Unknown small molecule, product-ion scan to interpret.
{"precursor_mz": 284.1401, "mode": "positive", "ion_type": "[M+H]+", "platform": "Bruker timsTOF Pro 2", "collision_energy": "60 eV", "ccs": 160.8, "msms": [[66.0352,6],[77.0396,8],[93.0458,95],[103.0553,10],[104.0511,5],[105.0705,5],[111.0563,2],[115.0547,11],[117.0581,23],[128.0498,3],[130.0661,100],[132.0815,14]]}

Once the [M+H]+ adduct is accounted for, M = 284.1401 - 1.0073 = 283.1328 Da.
Accurate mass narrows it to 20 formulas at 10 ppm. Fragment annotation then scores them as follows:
C16H17N3O2 +2.6 ppm, 100%
C9H14FN9O +8.1 ppm, 100%
C13H21N3O2S -9.3 ppm, 100%
NOTE: C16H17N3O2 and C9H14FN9O tie on coverage -> reporting C16H17N3O2 (+2.6 ppm, RDBE 10)
Diagnostic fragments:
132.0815 C9H10N+, loss of C7H8N2O2
130.0661 C9H8N+, loss of C7H10N2O2
117.0581 C8H7N+, loss of C8H11N2O2
115.0547 C9H7+, loss of C7H11N3O2
93.0458 C5H5N2+, loss of C11H13NO2
Formula C16H17N3O2 - structure c1ccc2c(c1)CC(OC)CN2C(=O)c1cnc(C)cn1.
